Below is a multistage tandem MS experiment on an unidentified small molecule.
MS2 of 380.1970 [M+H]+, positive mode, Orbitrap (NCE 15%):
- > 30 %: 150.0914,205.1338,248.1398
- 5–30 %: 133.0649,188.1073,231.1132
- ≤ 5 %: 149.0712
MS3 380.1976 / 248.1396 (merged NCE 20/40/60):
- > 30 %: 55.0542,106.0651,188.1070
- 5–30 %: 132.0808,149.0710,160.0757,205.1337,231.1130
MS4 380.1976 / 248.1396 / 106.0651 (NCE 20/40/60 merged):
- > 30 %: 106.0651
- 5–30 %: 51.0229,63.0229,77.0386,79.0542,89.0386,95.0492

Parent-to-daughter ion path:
C22H26N3O3+, minus C9H8O gives C13H18N3O2+, minus C6H10N2O2 gives C7H8N+
{"formula": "C22H25N3O3", "smiles": "O=C(NCc1cccc(NC(=O)C2CCC2)c1)NC1c2ccccc2CC1O"}
